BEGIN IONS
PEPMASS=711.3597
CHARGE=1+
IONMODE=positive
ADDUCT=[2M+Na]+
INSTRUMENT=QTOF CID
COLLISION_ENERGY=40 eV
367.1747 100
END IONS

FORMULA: C18H24N4O3
